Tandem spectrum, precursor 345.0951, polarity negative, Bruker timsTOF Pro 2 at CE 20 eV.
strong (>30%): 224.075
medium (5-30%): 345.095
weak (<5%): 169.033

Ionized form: [M-H]-. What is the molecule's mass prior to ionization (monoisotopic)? 346.1021. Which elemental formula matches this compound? C14H22N2O4S2. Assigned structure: CCc1ccccc1S(=O)(=O)N(CCNS(C)(=O)=O)C1CC1.
